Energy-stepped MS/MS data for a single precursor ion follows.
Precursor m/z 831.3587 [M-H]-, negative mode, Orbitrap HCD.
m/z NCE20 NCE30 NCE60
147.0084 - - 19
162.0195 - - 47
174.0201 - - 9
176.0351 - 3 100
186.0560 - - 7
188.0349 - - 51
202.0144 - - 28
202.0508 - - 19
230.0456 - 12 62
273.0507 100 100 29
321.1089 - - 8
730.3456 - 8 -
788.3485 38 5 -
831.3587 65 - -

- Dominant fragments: 273.0507 C13H9N2O5-
- Molecular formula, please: C43H48N10O8
- Elucidated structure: CC(=O)c1c(C)c2cnc(Nc3ccc(N4CCN(CCCCNC(=O)COc5cccc6c5C(=O)N(C5CCC(=O)NC5=O)C6=O)CC4)cn3)nc2n(C2CCCC2)c1=O
- Chemical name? BSJ-03-204
